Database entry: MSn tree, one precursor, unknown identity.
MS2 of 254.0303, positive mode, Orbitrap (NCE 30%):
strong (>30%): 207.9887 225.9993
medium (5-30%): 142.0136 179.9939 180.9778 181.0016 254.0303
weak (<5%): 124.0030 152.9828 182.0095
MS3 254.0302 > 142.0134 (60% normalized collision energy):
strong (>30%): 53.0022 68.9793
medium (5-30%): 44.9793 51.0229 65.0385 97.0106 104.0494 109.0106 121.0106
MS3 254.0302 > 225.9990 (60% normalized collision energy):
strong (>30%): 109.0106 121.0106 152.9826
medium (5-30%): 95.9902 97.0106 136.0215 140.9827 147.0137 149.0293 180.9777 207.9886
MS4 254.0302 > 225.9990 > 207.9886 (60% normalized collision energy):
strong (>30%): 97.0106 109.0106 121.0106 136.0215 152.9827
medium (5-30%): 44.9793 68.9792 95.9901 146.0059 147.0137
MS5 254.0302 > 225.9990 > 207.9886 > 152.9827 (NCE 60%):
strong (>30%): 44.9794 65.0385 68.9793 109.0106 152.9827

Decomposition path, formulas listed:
C11H12NO2S2+ -(C2H4)-> C9H8NO2S2+ -(H2O)-> C9H6NOS2+ -(C2HNO)-> C7H5S2+
Question: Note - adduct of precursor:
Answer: [M+H]+
Question: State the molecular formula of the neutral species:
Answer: C11H11NO2S2
Question: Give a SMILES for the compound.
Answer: CCOC(=O)c1c(-c2cccs2)csc1N
